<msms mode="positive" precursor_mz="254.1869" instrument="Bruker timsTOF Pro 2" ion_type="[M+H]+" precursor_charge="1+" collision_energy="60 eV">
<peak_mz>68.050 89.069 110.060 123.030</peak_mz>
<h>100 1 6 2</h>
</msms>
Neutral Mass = 253.1790
Formula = C13H23N3O2
Fragments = 110.060 C6H8NO+, 68.050 C4H6N+
Smiles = Cc1noc(C)c1CN(C)CC(=O)NC(C)(C)C
